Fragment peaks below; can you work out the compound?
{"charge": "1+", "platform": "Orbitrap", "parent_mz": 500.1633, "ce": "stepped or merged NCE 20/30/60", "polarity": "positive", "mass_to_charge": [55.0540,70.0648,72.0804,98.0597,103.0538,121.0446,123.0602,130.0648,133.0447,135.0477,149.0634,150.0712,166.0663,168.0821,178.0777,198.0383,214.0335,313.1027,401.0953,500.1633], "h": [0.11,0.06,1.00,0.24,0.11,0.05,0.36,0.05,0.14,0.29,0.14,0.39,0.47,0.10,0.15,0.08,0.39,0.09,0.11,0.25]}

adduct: [M+H]+
formula: C23H25F4N3O3S
groups: amide; secondary amine; sulfonamide; benzene ring; pyrrolidine; trifluoromethyl; aryl fluoride
name: PFI-2
smiles: O=C(C(Cc1cccc(C(F)(F)F)c1)NS(=O)(=O)c1cc(F)c2c(c1)CCNC2)N1CCCC1
